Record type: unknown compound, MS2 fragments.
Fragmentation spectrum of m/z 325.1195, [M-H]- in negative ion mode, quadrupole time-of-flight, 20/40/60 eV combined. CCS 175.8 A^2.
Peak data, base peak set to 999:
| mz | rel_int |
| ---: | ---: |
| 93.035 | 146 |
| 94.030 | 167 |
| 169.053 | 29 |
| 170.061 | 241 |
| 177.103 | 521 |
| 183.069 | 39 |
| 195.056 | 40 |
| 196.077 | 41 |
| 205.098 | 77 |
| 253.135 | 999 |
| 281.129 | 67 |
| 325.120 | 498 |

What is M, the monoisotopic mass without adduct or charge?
326.1267
Annotate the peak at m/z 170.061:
C11H8NO-
Seeing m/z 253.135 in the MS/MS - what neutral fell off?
C2O3
Anyone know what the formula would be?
C18H18N2O4
Compute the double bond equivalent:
11
Functional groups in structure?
carboxylic acid; amide; benzene ring; pyridine; piperidine
Molecular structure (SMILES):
O=C(O)C1CCCCN1C(=O)c1cc(Oc2ccccc2)ccn1
